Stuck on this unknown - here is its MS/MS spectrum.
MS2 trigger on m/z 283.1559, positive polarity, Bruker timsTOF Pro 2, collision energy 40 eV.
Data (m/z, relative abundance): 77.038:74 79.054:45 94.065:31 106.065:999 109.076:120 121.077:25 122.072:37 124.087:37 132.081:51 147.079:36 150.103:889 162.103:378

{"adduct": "[M+H]+", "fragments": "162.103 C9H12N3+; 150.103 C8H12N3+; 106.065 C7H8N+", "formula": "C16H18N4O", "rdbe": "10", "smiles": "Cc1ccnc(N(C)C2CCN(c3ccccc3)C2=O)n1", "name": "3-[methyl(4-methylpyrimidin-2-yl)amino]-1-phenylpyrrolidin-2-one"}
